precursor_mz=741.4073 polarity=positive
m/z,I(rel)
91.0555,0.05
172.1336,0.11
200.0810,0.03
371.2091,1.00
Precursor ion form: [2M+H]+. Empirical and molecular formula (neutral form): C20H26N4O3. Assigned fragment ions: 371.2091 C20H27N4O3+, 172.1336 C9H18NO2+, 91.0555 C7H7+. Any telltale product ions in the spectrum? 91.0555 = benzyl/tropylium. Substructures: urea; benzene ring; morpholine; pyrazole. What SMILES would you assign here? CC1CN(C(=O)Nc2cnn(Cc3ccccc3)c2)CC2(CCOCC2)O1. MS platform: Bruker timsTOF Pro 2. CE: stepped 20/40/60 eV. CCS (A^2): 281.5.
